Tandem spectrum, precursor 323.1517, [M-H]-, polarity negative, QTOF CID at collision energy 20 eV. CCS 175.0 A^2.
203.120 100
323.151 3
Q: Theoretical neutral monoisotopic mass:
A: 324.1586
Q: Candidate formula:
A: C18H20N4O2
Q: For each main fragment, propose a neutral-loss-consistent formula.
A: 203.120 C12H15N2O-
Q: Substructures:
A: amide, urea, benzene ring, pyridine, piperidine
Q: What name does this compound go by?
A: 4-benzamido-N-(pyridin-3-yl)piperidine-1-carboxamide
Q: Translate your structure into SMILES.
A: O=C(NC1CCN(C(=O)Nc2cccnc2)CC1)c1ccccc1
